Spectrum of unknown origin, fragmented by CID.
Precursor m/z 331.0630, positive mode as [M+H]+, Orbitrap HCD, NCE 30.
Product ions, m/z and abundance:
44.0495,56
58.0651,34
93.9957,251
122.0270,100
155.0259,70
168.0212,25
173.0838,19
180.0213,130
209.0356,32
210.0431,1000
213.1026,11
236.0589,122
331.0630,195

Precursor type [M+H]+; M(neutral) = 331.0630 - 1.0073 = 330.0557 Da.
48 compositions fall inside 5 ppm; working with C12H15ClN4O3S (+1.2 ppm; RDBE 7).
Interpretation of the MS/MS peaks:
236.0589 C11H11ClN3O+, loss of CH5NO2S
210.0431 C9H9ClN3O+, loss of C3H7NO2S
122.0270 C3H8NO2S+, loss of C9H8ClN3O
93.9957 CH4NO2S+, loss of C11H12ClN3O
Observed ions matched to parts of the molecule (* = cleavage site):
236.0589 *CCn1cc(-c2ccc(OC)cc2Cl)nn1
210.0431 *n1cc(-c2ccc(OC)cc2Cl)nn1
122.0270 *CCS(=O)(=O)NC
93.9957 *S(=O)(=O)NC
This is 2-[4-(2-chloro-4-methoxyphenyl)-1H-1,2,3-triazol-1-yl]-N-methylethane-1-sulfonamide (C12H15ClN4O3S): CNS(=O)(=O)CCn1cc(-c2ccc(OC)cc2Cl)nn1
